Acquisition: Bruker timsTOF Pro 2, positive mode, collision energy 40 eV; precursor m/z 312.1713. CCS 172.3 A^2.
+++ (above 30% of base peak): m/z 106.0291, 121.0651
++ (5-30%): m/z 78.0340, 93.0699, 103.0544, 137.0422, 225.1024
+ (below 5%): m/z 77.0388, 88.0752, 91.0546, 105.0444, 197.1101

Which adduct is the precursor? [M+H]+
State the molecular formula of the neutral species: C18H21N3O2
Give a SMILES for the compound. CC(C)C(=O)NC(C)c1ccc(NC(=O)c2ccncc2)cc1
